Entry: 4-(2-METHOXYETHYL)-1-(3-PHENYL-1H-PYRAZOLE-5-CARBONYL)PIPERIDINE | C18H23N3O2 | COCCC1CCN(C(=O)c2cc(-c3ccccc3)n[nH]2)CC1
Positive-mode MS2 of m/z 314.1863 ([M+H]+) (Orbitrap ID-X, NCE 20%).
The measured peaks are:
Abundant, 30-100%:
314.1863 [C18H24N3O2+]
Less abundant, 5-30%:
205.1335 / 189.0658 [C10H9N2O2+] / 144.1382 [C8H18NO+]
Low abundance, 0-5%:
171.0566 / 112.1120 [C7H14N+]
